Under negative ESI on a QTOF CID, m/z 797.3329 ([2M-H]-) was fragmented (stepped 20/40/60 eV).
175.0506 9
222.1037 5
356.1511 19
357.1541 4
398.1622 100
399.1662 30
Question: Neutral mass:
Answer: 399.1695
Question: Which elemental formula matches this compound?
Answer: C23H21N5O2
Question: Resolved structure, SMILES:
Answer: c1(-c2ccccc2)cc(C(=O)Nc2cccc(NC(C)=O)c2)c2cnn(CC)c2n1
